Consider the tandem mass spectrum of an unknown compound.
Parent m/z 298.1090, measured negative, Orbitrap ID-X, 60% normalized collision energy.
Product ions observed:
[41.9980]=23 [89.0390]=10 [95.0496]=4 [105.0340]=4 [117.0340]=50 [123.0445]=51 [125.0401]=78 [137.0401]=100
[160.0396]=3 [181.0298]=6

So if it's [M-H]-, the molecule itself is 298.1090 + 1.0073 = 299.1163 Da.
The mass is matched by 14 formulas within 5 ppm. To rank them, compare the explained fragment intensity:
C14H18FNO5 -2.1 ppm, 100%
C15H19F2NOS +2.5 ppm, 82%
C8H19FN5O4P +1.4 ppm, 50%
Alternative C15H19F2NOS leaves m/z 123.0445 unexplained; C14H18FNO5 annotates it as C7H7O2-.
Selected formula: C14H18FNO5 (error -2.1 ppm, RDBE 6).
Product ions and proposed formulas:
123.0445 C7H7O2-, loss of C7H10FNO3
117.0340 C8H5O-, loss of C6H12FNO4
105.0340 C7H5O-, loss of C7H12FNO4
89.0390 C7H5-, loss of C7H12FNO5
41.9980 CNO-, loss of C13H17FO4; cyanate
Substructure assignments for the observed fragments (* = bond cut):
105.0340 *Cc1ccc(O)c(*)c1
Assigned: N-Boc-3-Fluoro-L-tyrosine / C14H18FNO5 / CC(C)(C)OC(=O)NC(Cc1ccc(O)c(F)c1)C(=O)O
